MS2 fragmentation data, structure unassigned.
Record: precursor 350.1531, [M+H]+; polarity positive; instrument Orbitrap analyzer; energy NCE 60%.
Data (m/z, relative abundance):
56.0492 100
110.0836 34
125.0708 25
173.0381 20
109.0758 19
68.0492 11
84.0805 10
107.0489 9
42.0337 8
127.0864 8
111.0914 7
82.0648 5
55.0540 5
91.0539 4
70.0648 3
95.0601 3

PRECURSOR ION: C17H24N3O3S+
FRAGMENTS: 173.0381 C6H9N2O2S+, 110.0836 C6H10N2+, 109.0758 C6H9N2+, 68.0492 C4H6N+, 56.0492 C3H6N+
DIAGNOSTIC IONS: 91.0539 = benzyl/tropylium; 84.0805 = tetrahydropyridinium (piperidine type)
FORMULA: C17H23N3O3S
GROUPS: phenol; sulfonamide; benzene ring; piperidine; pyrazole
SMILES: Cc1nn(C)c(C)c1S(=O)(=O)N1CCC(c2ccc(O)cc2)CC1
